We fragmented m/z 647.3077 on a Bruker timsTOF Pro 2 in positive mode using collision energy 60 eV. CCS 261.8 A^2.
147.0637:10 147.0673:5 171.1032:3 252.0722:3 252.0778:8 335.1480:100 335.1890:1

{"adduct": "[2M+Na]+", "formula": "C17H20N4O2", "fragments": "335.1480 C17H20N4NaO2+, 147.0673 C7H7N4+, 147.0637 C5H8N4Na+", "smiles": "CC1(C)CC(C(=O)Nc2nncn2C2CC2)c2ccccc2O1"}
